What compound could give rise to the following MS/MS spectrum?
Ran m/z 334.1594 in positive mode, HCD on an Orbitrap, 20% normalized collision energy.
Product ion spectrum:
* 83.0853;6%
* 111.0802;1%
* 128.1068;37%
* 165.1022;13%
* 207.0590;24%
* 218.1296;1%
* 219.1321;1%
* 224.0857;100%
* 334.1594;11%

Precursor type [M+H]+; M(neutral) = 334.1594 - 1.0073 = 333.1521 Da.
5 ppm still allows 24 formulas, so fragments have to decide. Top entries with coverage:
C12H26F2NO5P +1.4 ppm, 92%
C8H25FN7O2PS +2.7 ppm, 99%
C17H23N3O2S +3.1 ppm, 99%
C15H25FNO4P +4.8 ppm, 93%
Tie-break: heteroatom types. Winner C17H23N3O2S (+3.1 ppm, RDBE 8); runner-up C8H25FN7O2PS needs more element kinds.
My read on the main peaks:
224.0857 C10H14N3OS+, loss of C7H10O
207.0590 C10H11N2OS+, loss of C7H13NO
165.1022 C9H13N2O+, loss of C8H11NOS
128.1068 C7H14NO+, loss of C10H10N2OS
83.0853 C6H11+, loss of C11H13N3O2S
Substructure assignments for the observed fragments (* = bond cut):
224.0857 *NC(=S)Nc1cccc(NC(=O)CC)c1
207.0590 *C(=S)Nc1cccc(NC(=O)CC)c1
165.1022 *Nc1cccc(NC(=O)CC)c1
128.1068 *NC(=O)C1CCCCC1
Which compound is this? N-{[3-(propanoylamino)phenyl]carbamothioyl}cyclohexanecarboxamide, C17H23N3O2S, SMILES c1ccc(NC(=S)NC(=O)C2CCCCC2)cc1NC(=O)CC.
